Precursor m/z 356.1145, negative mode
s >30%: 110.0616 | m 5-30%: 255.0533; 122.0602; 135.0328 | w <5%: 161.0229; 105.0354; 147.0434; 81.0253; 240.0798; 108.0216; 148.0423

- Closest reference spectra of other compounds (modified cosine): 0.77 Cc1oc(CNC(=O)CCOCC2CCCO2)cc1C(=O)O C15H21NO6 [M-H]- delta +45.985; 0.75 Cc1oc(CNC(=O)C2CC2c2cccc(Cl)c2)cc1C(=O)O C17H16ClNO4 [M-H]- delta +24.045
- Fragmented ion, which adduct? [M-H]-
- MONOISOTOPIC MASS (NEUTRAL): 357.1212
- What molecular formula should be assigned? C19H19NO6
- Peak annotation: 161.0229 C9H5O3-, 148.0423 C8H6NO2-, 147.0434 C9H7O2-, 135.0328 C7H5NO2-, 122.0602 C7H8NO-, 110.0616 C6H8NO-, 108.0216 C6H4O2-, 105.0354 C7H5O-
- Which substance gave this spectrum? 5-({[2-(2,3-dihydro-1,4-benzodioxin-6-yl)cyclopropyl]formamido}methyl)-2-methylfuran-3-carboxylic acid
- Please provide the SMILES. Cc1oc(CNC(=O)C2CC2c2ccc3c(c2)OCCO3)cc1C(=O)O
- Instrument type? Bruker timsTOF Pro 2
- Energy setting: 40 eV
- CCS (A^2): 182.1
